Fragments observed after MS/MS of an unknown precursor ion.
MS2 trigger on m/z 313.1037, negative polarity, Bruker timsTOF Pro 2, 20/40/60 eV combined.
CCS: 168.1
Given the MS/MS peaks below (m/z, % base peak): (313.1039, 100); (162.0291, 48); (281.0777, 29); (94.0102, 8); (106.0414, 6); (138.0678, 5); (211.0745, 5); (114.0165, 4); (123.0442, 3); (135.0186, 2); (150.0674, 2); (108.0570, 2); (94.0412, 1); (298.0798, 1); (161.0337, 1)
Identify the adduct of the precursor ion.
[M-H]-
MolecularFormula:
C12H13F3N6O
Functional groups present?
methoxy, pyrrolidine, trifluoromethyl
Which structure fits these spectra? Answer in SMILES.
COC1CC(c2ncn[nH]2)N(c2ccc(C(F)(F)F)nn2)C1
